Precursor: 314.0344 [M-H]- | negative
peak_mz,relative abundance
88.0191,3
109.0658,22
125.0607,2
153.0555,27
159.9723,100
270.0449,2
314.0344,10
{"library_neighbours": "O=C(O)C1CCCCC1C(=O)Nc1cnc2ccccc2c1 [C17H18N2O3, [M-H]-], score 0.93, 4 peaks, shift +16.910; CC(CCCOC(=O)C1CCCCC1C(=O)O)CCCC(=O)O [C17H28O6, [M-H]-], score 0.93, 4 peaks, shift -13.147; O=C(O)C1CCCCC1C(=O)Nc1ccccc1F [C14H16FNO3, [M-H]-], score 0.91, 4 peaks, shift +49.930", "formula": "C14H15Cl2NO3", "fragments": "159.9723 C6H4Cl2N-, 153.0555 C8H9O3-, 109.0658 C7H9O-", "groups": "carboxylic acid, amide, benzene ring, aryl chloride", "smiles": "O=C(O)C1CCCCC1C(=O)Nc1cc(Cl)cc(Cl)c1", "name": "(1R,2S)-VU0155041", "instrument": "Orbitrap ID-X, MSn scans merged into one pseudo-MS2", "collision_energy": "stepped or merged NCE 20/30/40/60"}
